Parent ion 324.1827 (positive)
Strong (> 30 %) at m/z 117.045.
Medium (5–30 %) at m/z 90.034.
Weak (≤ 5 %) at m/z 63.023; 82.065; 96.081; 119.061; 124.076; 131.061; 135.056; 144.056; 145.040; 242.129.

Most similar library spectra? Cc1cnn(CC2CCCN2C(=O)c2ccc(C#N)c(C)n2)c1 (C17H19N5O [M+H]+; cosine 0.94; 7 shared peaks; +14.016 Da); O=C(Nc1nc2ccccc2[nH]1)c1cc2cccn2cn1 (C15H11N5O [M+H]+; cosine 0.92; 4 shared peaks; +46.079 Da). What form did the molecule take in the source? [M+H]+. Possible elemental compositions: C18H21N5O (+2.5 ppm), C10H25N7O3S (+4.5 ppm), C15H31ClNO2P (-8.3 ppm); 22 CHNOPSFCl formulas within 10 ppm. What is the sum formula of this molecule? C18H21N5O. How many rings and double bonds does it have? 11. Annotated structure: Cc1cnn(CC2CCCCN2C(=O)c2ccc(C#N)c(C)n2)c1. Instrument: Bruker timsTOF Pro 2. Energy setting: 60 eV. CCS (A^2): 181.5.
